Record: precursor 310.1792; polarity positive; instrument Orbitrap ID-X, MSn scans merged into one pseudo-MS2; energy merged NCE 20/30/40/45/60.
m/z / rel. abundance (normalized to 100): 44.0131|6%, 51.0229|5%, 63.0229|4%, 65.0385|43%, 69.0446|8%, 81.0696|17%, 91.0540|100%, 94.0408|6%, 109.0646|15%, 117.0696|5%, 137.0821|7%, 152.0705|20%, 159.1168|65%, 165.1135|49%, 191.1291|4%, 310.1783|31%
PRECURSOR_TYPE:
[M+H]+
Suggest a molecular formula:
C20H23NO2
Which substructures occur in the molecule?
amide, methoxy, benzene ring
Structure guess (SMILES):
COc1cccc(C(=O)NC(c2ccccc2)C2CCCC2)c1
